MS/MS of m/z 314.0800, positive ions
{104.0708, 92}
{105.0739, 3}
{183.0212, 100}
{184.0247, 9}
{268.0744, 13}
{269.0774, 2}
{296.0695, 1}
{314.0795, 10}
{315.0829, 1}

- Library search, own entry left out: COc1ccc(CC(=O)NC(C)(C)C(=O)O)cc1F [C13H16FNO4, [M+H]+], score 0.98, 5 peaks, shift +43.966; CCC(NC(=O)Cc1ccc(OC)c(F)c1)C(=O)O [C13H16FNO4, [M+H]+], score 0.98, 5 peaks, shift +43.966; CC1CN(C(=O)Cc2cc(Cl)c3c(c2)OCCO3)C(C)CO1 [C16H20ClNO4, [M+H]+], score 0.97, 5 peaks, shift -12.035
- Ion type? [M+H]+
- Anyone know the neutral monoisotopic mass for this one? 313.0717
- Candidate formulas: C14H16ClNO5 (+3.3 ppm), C10H20NO6PS (-6.9 ppm), C7H12F5N3O5 (+9.6 ppm); 60 CHNOPSFCl formulas within 10 ppm
- Predicted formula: C14H16ClNO5
- Assign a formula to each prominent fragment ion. 268.0744 C13H15ClNO3+; 183.0212 C9H8ClO2+; 104.0708 C4H10NO2+
- Which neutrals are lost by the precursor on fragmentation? CH2O2 (formic acid (or H2O + CO)) to 268.0744
- In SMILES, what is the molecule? CC(C)(NC(=O)Cc1cc(Cl)c2c(c1)OCCO2)C(=O)O
- Record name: 2-[2-(8-chloro-2,3-dihydro-1,4-benzodioxin-6-yl)acetamido]-2-methylpropanoic acid
- Instrument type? Bruker timsTOF Pro 2
- Collision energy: 20 eV
- CCS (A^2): 170.1
